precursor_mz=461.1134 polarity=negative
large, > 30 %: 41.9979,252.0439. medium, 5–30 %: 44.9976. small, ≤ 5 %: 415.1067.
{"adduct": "[M+HCOO]-", "neutral_mass": "416.1154", "formula": "C19H20N4O5S", "precursor_ion": "C20H21N4O7S-", "diagnostic_ions": "41.9979 = cyanate", "smiles": "COc1ccccc1CNC(=O)c1nnc(-c2ccc(S(=O)(=O)N(C)C)cc2)o1", "name": "5-[4-(DIMETHYLSULFAMOYL)PHENYL]-N-[(2-METHOXYPHENYL)METHYL]-1,3,4-OXADIAZOLE-2-CARBOXAMIDE", "instrument": "Orbitrap ID-X", "collision_energy": "20% (normalized)"}
